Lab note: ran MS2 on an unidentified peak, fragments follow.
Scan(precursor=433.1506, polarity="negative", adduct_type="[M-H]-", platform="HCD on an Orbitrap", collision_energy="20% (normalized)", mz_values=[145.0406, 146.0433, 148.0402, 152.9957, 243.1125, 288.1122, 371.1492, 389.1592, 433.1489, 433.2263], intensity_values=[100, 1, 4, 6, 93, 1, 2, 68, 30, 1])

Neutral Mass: 434.1590
Neutral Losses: CO2 (carbon dioxide) to 389.1592
Formula: C23H22N4O5
Class: Benzodiazines
Groups: carboxylic acid; lactam; alcohol; secondary amine; benzene ring; pyrimidine
Name: Tryptoquivaline Q
Smiles: CC1(C)NC2N(C1=O)c1ccccc1C2(O)CC(C(=O)O)n1cnc2ccccc2c1=O
